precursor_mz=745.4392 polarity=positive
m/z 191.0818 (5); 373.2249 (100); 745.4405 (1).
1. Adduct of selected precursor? [2M+H]+
2. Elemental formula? C20H28N4O3
3. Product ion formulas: 373.2249 C20H29N4O3+; 191.0818 C10H11N2O2+
4. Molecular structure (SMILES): CC(=O)N1CC2CCCC(NC(=O)c3cncc(N4CCOCC4)c3)C2C1
5. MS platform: Bruker timsTOF Pro 2
6. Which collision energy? stepped 20/40/60 eV
7. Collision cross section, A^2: 269.7
